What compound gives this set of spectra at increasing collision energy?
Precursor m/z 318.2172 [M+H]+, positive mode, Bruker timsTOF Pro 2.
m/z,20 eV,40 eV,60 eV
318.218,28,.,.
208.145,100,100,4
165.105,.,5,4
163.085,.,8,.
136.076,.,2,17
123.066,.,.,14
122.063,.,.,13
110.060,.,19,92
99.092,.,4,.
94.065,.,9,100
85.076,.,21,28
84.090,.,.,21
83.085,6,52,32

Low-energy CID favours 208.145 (C11H18N3O+), whereas high-energy CID favours 94.065 (C6H8N+).
{"formula": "C18H27N3O2", "smiles": "C1CCC(C(=O)N2CCN(Cc3ccn(C)c(=O)c3)CC2)CC1"}
